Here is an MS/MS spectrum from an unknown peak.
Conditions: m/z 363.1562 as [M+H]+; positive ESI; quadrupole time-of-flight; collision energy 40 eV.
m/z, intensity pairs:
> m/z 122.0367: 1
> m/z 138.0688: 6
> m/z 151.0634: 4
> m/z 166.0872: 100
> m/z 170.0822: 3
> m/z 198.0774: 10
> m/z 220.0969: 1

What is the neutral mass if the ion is [M+H]+? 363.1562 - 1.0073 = 362.1489 Da.
Accurate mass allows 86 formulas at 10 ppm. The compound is C18H22N2O6 (+3.1 ppm, 9 rings plus double bonds).
Interpretation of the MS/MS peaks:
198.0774 C9H12NO4+, loss of C9H11NO2
170.0822 C8H12NO3+, loss of C10H11NO3
166.0872 C9H12NO2+, loss of C9H11NO4
151.0634 C8H9NO2+, loss of C10H14NO4
138.0688 C8H10O2+, loss of C10H13N2O4
Substructures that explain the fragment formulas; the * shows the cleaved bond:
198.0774 *C(=O)CC(*)C(=O)N1CCC(C(=O)O)C1
166.0872 *CN(*)c1cc(OC)cc(OC)c1
151.0634 *N(*)c1cc(OC)cc(OC)c1
138.0688 *c1cc(OC)cc(OC)c1
Output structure C1C(=O)N(c2cc(OC)cc(OC)c2)CC1C(=O)N1CCC(C(=O)O)C1, formula C18H22N2O6.
